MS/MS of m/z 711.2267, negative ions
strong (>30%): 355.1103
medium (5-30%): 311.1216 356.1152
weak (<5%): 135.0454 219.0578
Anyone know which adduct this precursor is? [2M-H]-
Neutral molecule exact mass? 356.1172
Candidate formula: C19H17FN2O4
Fragment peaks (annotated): 355.1103 C19H16FN2O4-; 135.0454 C8H7O2-
Proposed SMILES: c1(F)ccccc1N1CCC(NC(=O)Cc2cccc(C(=O)O)c2)C1=O
MS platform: Bruker timsTOF Pro 2
Energy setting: 40 eV
Collision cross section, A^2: 251.4
